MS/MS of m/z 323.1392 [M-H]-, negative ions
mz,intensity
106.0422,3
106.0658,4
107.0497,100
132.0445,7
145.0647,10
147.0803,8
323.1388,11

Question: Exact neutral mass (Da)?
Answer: 324.1474
Question: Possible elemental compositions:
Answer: C11H24N4O5S (-0.8 ppm), C12H17FN8O2 (+1.9 ppm), C17H22F2N2S (-2.2 ppm), C19H20N2O3 (-2.8 ppm), C12H25N2O6P (+4.5 ppm); 22 CHNOPSFCl formulas within 5 ppm
Question: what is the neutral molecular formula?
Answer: C19H20N2O3
Question: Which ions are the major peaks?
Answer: 145.0647 C10H9O-; 132.0445 C8H6NO-; 107.0497 C7H7O-
Question: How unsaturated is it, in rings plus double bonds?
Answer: 11
Question: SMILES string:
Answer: Cc1ccc(OCC(=O)NN=C2CCOc3c(C)cccc32)cc1
Question: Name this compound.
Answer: N'-(8-methyl-2,3-dihydro-4H-chromen-4-ylidene)-2-(4-methylphenoxy)acetohydrazide
Question: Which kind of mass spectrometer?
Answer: Orbitrap ID-X, MSn scans merged into one pseudo-MS2
Question: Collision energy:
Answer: merged NCE 20/30/40/60
